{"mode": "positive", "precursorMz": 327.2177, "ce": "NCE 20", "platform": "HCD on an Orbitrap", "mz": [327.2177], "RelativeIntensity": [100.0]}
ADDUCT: [M+H]+
FORMULA: C19H26N4O
